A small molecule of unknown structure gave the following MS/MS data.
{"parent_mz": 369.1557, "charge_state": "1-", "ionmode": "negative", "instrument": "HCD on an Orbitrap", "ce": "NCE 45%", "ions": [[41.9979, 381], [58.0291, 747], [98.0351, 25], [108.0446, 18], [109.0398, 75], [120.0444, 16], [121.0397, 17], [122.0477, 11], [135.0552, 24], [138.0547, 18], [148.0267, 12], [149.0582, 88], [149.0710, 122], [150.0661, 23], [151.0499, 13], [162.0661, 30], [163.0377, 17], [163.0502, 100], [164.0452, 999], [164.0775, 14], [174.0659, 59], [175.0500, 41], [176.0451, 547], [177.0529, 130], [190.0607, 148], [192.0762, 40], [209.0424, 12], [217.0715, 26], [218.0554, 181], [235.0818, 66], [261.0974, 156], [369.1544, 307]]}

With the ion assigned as [M-H]-, the free molecule has mass 369.1557 + 1.0073 = 370.1630.
Q: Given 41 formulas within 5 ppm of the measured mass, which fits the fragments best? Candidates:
C13H23N8O3P -0.3 ppm, 100%
C14H23ClN8O2 -0.7 ppm, 99%
C12H19FN10O3 +1.1 ppm, 100%
C19H22N4O4 -3.0 ppm, 100%
Fragment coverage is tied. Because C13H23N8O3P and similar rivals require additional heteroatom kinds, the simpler C19H22N4O4 is chosen (-3.0 ppm; RDBE 11).
Main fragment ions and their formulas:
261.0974 C12H13N4O3-, loss of C7H8O
218.0554 C10H8N3O3-, loss of C9H13NO
190.0607 C9H8N3O2-, loss of C10H13NO2
177.0529 C8H7N3O2-, loss of C11H14NO2
176.0451 C8H6N3O2-, loss of C11H15NO2
164.0452 C7H6N3O2-, loss of C12H15NO2
163.0502 C8H7N2O2-, loss of C11H14N2O2
58.0291 C2H4NO-, loss of C17H17N3O3
41.9979 CNO-, loss of C18H21N3O3; cyanate
The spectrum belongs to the C19H22N4O4 compound Cc1[nH]c2cc(=O)[nH]n2c(=O)c1CCC(=O)NC(CO)Cc1ccccc1.
